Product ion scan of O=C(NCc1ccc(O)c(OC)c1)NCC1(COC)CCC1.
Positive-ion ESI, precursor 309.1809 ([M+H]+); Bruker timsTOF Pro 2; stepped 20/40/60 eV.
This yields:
+++ [30-100%]	137.0602 [C8H9O2+] 130.1230 [C7H16NO+] 81.0706 [C6H9+]
++ [5-30%]	309.1826 [C16H25N2O4+] 173.1289 [C8H17N2O2+] 141.1028 [C7H13N2O+] 122.0363 [C7H6O2+] 98.0973 [C6H12N+] 94.0418 [C6H6O+] 88.0404 79.0550 [C6H7+]
+ [0-5%]	277.1544 [C15H21N2O3+] 156.1032 [C8H14NO2+] 153.1036 [C8H13N2O+] 113.0973 [C7H13O+] 77.0401 [C6H5+]
